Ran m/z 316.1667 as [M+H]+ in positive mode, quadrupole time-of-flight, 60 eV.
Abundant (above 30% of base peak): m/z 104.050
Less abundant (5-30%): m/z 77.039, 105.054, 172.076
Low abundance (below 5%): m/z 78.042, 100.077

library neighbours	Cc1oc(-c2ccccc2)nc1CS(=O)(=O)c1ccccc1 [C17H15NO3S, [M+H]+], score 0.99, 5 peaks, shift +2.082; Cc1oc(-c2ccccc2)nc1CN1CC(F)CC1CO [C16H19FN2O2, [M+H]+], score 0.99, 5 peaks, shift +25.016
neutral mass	315.1583
candidate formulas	C17H21N3O3 (+3.6 ppm), C11H23F2N3O5 (-3.7 ppm), C15H18FN7 (-4.3 ppm), C15H23F2N3S (+4.3 ppm), C11H22N7O2P (+6.9 ppm); 33 CHNOPSFCl formulas within 10 ppm
formula	C17H21N3O3
smiles	N1(Cc2nc(-c3ccccc3)oc2C)CCOC(C)C1C(N)=O
name	(2R,3S)-2-methyl-4-[(5-methyl-2-phenyl-1,3-oxazol-4-yl)methyl]morpholine-3-carboxamide
